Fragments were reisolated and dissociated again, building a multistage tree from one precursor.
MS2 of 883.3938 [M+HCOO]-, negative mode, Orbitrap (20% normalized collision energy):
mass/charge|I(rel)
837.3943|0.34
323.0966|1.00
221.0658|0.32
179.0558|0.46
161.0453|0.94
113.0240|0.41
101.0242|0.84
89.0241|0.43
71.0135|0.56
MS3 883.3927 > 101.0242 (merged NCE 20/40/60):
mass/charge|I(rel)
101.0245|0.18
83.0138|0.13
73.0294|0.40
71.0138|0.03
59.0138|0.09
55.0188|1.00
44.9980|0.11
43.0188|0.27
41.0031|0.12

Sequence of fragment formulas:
C43H63O19- -(C39H58O16)-> C4H5O3-
1. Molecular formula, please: C42H62O17
2. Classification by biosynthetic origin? Terpenoids > Steroids
3. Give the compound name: Dehydroadynerigenin beta-neritrioside
4. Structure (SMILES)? COC1CC(OC2CCC3(C)C(CCC45OC46CC=C(C4=CC(=O)OC4)C6(C)CCC35)C2)OC(C)C1OC1OC(COC2OC(CO)C(O)C(O)C2O)C(O)C(O)C1O
5. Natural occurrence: Nerium oleander
